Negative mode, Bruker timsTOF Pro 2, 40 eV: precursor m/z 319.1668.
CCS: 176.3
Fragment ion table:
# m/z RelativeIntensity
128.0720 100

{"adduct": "[M-H]-", "neutral_mass": "320.1736", "candidate_formulas": "C17H24N2O4 (+1.5 ppm), C15H29O5P (-3.7 ppm), C15H21FN6O (-6.3 ppm), C8H23F3N8S (+7.0 ppm); 27 CHNOPSFCl formulas within 10 ppm", "formula": "C17H24N2O4", "groups": "carboxylic acid, methoxy, urea, benzene ring, piperidine", "smiles": "COCC(Cc1ccccc1)NC(=O)N1CCCC(C(=O)O)C1", "name": "(3R)-1-[(1-methoxy-3-phenylpropan-2-yl)carbamoyl]piperidine-3-carboxylic acid"}
